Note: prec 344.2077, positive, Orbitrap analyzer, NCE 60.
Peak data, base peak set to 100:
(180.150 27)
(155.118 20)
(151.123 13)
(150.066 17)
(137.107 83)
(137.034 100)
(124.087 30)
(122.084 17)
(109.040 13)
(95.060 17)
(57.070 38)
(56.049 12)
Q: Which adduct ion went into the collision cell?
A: [M+H]+
Q: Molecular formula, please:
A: C18H25N5O2
Q: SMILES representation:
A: CCOc1ncccc1NC(=O)N1CCn2nc(C(C)(C)C)cc2C1
